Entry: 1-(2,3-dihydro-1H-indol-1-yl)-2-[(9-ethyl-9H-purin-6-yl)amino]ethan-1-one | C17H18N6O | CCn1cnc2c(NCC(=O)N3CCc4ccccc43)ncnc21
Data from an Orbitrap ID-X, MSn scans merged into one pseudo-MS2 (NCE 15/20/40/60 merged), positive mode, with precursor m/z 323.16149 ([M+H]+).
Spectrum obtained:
tall, >30%: 148.06164 176.09309 204.08795
medium, 5-30%: 67.02899 92.02424 119.03513 121.05076 323.16140
